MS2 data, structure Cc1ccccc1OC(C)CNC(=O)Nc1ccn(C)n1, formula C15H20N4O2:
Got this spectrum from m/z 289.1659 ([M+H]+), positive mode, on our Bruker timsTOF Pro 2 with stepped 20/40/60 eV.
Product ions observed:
81.0451 2
96.0559 10
97.0634 4
98.0716 19
124.0513 64
166.1237 13
181.1094 100
289.1671 12
